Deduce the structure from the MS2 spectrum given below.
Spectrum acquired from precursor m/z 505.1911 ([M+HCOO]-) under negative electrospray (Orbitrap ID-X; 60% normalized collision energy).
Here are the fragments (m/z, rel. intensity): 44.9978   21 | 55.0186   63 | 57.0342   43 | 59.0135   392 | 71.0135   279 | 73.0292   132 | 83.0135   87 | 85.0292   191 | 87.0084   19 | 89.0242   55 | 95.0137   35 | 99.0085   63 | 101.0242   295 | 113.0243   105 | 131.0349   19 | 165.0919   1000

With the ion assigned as [M+HCOO]-, the free molecule has mass 505.1911 - 44.9982 = 460.1929.
Got 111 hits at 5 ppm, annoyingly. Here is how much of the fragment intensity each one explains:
C18H24N10O5 -0.5 ppm, 100%
C27H34Cl2O2 -1.5 ppm, 100%
C19H31F3O9 +1.9 ppm, 100%
C21H32O11 -3.4 ppm, 100%
Tie-break: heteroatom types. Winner C21H32O11 (-3.4 ppm, RDBE 6); runner-up C18H24N10O5 needs more element kinds.
Identify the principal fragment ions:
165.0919 C10H13O2-, loss of C12H20O11
113.0243 C5H5O3-, loss of C17H28O10; hexuronic-acid or hexose ring fragment
101.0242 C4H5O3-, loss of C18H28O10
85.0292 C4H5O2-, loss of C18H28O11
83.0135 C4H3O2-, loss of C18H30O11
73.0292 C3H5O2-, loss of C19H28O11
71.0135 C3H3O2-, loss of C19H30O11
59.0135 C2H3O2-, loss of C20H30O11; acetate or sugar cross-ring ion
55.0186 C3H3O-, loss of C19H30O12
Each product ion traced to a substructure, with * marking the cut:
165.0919 *OC(C)CCc1ccc(O)cc1
101.0242 *C1OC(*)C(O)C1O
73.0292 *C(O)C(*)CO
71.0135 *C(O)C(*)CO
Taken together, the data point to 6''-Arabinosylrhododendrin (C21H32O11; CC(CCc1ccc(O)cc1)OC1OC(COC2OC(CO)C(O)C2O)C(O)C(O)C1O).
Note: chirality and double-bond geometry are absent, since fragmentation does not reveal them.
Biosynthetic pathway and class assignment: Shikimates and Phenylpropanoids / Phenylethanoids (C6-C2)
Primary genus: Betula
